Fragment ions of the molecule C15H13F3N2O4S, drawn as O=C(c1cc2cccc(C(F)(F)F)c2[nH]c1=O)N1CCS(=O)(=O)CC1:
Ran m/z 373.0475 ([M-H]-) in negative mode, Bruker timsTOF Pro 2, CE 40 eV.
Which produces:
strong (>30%): 281.0549 [C13H8F3N2O2-] 212.0330 [C10H5F3NO-]
medium (5-30%): 255.0399 90.9859 [C2H3O2S-] 192.0270 [C10H4F2NO-]
weak (<5%): 373.0499 [C15H12F3N2O4S-] 184.0383 [C9H5F3N-]
Ion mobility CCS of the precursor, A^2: 177.8
